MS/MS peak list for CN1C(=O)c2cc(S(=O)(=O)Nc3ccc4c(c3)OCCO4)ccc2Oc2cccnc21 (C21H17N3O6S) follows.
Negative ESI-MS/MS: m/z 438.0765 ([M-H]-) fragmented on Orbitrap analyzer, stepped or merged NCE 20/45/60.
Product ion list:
mass = 225.0658,238.0737,289.0280,291.0765,318.0874,382.0494,410.0447,438.0766
INTENSITY = 63,6,20,7,15,24,65,100
ion = C13H9N2O2-,-,C13H9N2O4S-,-,-,C18H12N3O5S-,C19H12N3O6S-,C21H16N3O6S-
